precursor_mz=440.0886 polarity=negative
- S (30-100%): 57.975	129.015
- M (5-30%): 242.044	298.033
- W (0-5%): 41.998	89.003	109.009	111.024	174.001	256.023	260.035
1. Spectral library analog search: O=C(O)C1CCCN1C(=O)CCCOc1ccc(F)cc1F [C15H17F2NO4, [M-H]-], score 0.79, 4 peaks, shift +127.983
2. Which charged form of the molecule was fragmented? [M-H]-
3. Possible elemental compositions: C22H17F2N3O3S (0.0 ppm), C13H26ClF2N3O5S2 (-2.7 ppm), C16H28Cl2F3NOS2 (+3.9 ppm), C14H16FN9O5S (-4.6 ppm); 140 CHNOPSFCl formulas within 5 ppm
4. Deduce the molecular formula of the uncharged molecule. C22H17F2N3O3S
5. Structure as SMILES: Cc1nc2scc(-c3cccc(NC(=O)COc4ccc(F)cc4F)c3)n2c(=O)c1C
6. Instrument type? Orbitrap ID-X
7. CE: NCE 60%
